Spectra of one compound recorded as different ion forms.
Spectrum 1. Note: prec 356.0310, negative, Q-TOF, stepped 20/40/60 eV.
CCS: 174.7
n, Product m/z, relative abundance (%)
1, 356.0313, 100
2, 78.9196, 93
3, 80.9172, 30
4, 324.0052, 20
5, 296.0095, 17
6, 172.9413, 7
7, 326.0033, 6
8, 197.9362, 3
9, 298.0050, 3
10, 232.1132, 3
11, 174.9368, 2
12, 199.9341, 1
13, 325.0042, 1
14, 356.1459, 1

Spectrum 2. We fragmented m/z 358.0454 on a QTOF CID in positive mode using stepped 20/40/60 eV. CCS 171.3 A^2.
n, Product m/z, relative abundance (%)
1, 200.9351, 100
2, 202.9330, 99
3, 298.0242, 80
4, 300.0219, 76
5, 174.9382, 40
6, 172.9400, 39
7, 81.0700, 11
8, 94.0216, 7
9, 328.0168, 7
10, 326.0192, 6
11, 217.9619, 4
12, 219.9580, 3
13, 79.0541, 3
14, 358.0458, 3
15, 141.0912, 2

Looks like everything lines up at 357.0383 from 356.0310 as [M-H]-; 357.0381 from 358.0454 as [M+H]+ neutral.
FORMULA	C15H17BrFNO3
FRAGMENTS	from the [M-H]- precursor, 324.0052 C14H12BrFNO2-, 296.0095 C13H12BrFNO-, 197.9362 C7H2BrFN-, 172.9413 C6H3BrF-, 78.9196 Br-
SMILES	COC(=O)C1(NC(=O)c2cc(F)cc(Br)c2)CCCCC1
NAME	methyl 1-(3-bromo-5-fluorobenzamido)cyclohexane-1-carboxylate
